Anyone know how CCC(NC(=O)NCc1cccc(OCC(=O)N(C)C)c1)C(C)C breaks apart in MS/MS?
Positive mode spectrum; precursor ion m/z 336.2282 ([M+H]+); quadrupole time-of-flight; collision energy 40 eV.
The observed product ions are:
77.0385 5 C6H5+
79.0542 2 C6H7+
85.1012 2 C6H13+
86.0601 4 C4H8NO+
91.0544 23 C7H7+
93.0702 21 C7H9+
121.0653 100 C8H9O+
136.1123 5 C9H14N+
149.0603 3 C9H9O2+
161.0602 4 C10H9O2+
164.1070 8 C10H14NO+
192.1023 13 C11H14NO2+
Collision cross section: 176.8
